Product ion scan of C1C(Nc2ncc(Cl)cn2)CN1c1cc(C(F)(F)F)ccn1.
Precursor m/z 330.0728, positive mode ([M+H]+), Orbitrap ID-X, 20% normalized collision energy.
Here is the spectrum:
above 30% of base peak:
201.063 [C9H8F3N2+], 330.073 [C13H12ClF3N5+]
5-30%:
168.032 [C7H7ClN3+]
below 5%:
130.016 [C4H5ClN3+], 175.048 [C7H6F3N2+]
